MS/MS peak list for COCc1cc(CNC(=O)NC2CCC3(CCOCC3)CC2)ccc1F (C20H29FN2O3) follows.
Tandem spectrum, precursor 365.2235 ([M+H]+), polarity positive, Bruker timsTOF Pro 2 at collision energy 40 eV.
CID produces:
Peak,mz,rel. int. %
1,138.072,100
2,123.061,86
3,151.112,46
4,109.065,42
5,181.078,31
6,168.139,29
7,107.086,27
8,83.050,19
9,118.066,19
10,79.055,17
11,161.071,17
12,91.055,15
13,105.071,9
14,109.102,7
15,81.071,7
16,133.102,7
CCS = 191.3
